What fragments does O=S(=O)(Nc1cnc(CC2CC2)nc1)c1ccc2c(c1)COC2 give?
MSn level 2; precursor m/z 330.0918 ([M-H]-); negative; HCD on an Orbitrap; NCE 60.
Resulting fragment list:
TALL [> 30 %]: 148.088, 183.012. MEDIUM [5–30 %]: 63.962, 107.049, 135.045, 154.007, 155.017, 180.996, 236.119, 328.075, 330.092.
